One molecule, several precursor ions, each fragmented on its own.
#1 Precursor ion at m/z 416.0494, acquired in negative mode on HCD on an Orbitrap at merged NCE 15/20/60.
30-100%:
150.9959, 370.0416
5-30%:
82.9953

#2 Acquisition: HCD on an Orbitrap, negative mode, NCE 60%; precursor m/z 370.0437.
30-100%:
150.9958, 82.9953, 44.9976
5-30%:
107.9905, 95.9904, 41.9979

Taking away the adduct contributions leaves 371.0512 from 416.0494 as [M+HCOO]-; 371.0510 from 370.0437 as [M-H]-.
Which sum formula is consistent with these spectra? C16H13N5O2S2
Give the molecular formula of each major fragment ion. from the [M-H]- precursor, 41.9979 CNO-
Resolved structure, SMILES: Cn1nccc1C(=O)NCc1ccc(-c2nc(-c3cccs3)no2)s1
Putative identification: 1-METHYL-N-({5-[3-(THIOPHEN-2-YL)-1,2,4-OXADIAZOL-5-YL]THIOPHEN-2-YL}METHYL)-1H-PYRAZOLE-5-CARBOXAMIDE
